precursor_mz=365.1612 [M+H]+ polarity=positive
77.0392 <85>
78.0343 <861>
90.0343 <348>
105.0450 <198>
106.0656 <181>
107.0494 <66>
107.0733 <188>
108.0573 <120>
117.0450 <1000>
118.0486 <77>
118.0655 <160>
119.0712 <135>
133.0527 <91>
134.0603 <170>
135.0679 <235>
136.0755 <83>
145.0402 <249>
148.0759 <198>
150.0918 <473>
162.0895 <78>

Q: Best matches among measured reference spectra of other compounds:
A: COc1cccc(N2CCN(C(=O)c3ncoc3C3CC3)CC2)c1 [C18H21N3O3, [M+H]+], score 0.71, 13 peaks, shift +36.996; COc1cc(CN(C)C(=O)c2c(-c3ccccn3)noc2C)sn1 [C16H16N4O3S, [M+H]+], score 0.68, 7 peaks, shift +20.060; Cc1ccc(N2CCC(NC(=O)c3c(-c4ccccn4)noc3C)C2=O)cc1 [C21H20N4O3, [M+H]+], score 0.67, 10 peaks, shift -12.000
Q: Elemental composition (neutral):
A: C20H20N4O3
Q: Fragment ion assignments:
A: 150.0918 C9H12NO+; 117.0450 C7H5N2+; 78.0343 C5H4N+
Q: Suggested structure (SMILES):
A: COc1cccc(N2CCN(C(=O)c3cc(-c4ccccn4)no3)CC2)c1
Q: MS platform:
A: Bruker timsTOF Pro 2
Q: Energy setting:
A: 60 eV
Q: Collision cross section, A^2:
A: 198.0
